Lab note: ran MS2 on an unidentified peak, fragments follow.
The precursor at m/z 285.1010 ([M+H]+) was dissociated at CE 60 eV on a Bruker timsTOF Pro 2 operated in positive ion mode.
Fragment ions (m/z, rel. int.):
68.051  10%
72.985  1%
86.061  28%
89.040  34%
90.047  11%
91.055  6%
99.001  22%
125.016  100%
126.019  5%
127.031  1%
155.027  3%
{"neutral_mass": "284.0928", "fragments": "155.027 C8H8ClO+, 125.016 C7H6Cl+, 99.001 C5H4Cl+, 91.055 C7H7+, 89.040 C7H5+, 86.061 C4H8NO+, 68.051 C4H6N+", "formula": "C13H17ClN2O3", "rdbe": "6", "smiles": "COc1ccc(Cl)cc1CNC(=O)C1CC(O)CN1", "name": "N-[(5-chloro-2-methoxyphenyl)methyl]-4-hydroxypyrrolidine-2-carboxamide"}
